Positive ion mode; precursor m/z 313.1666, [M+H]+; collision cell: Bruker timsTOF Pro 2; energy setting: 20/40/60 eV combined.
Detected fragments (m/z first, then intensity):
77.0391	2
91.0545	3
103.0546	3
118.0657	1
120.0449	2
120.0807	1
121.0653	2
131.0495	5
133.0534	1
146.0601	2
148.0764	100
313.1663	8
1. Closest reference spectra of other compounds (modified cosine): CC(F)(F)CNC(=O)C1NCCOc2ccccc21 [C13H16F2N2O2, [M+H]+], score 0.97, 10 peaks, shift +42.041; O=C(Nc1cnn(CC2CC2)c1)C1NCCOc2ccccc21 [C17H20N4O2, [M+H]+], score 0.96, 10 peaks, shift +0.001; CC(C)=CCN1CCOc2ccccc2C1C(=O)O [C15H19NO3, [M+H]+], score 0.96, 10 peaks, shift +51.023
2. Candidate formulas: C17H20N4O2 (+2.2 ppm), C17H28OS2 (+3.7 ppm), C9H24N6O4S (+4.3 ppm); 31 CHNOPSFCl formulas within 10 ppm
3. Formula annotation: C17H20N4O2
4. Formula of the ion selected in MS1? C17H21N4O2+
5. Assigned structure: O=C(Nc1cnn(C2CCC2)c1)C1NCCOc2ccccc21
